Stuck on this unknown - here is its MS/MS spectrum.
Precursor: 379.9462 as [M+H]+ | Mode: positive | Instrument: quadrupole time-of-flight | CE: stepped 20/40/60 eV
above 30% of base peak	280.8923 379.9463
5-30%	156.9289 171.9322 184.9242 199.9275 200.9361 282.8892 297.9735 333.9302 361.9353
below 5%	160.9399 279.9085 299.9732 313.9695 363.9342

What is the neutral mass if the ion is [M+H]+? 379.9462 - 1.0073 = 378.9389 Da.
The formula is C9H7BrFN5O4S (+0.8 ppm, RDBE 8).
So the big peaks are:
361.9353 C9H6BrFN5O3S+, loss of water (H2O)
280.8923 C7H3BrFO4S+, loss of C2H5N5
279.9085 C7H4BrFNO3S+, loss of C2H4N4O
171.9322 C6H2BrF+, loss of C3H6N5O4S
Fragment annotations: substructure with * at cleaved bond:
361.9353 *C(=O)c1cc(Br)cc(S(=O)(=O)Nc2nnn(C)n2)c1F
280.8923 *S(=O)(=O)c1cc(Br)cc(C(=O)O)c1F
279.9085 *NS(=O)(=O)c1cc(Br)cc(C(*)=O)c1F
171.9322 *c1cc(Br)cc(*)c1F
Our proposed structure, N(c1nnn(C)n1)S(=O)(=O)c1cc(Br)cc(C(=O)O)c1F, matches the formula C9H7BrFN5O4S.
